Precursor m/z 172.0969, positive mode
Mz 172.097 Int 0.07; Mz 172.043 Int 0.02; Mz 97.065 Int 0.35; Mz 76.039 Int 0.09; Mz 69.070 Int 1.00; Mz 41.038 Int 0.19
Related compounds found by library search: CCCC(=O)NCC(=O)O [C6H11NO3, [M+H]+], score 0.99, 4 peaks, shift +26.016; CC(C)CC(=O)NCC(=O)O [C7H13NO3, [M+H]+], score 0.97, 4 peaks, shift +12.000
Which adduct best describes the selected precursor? [M+H]+
Enter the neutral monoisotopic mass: 171.0895
So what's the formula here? C8H13NO3
Parent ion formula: C8H14NO3+
Please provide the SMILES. O=C(O)CNC(=O)C1CCCC1
Instrument: Orbitrap ID-X
CE: stepped or merged NCE 15/20/60
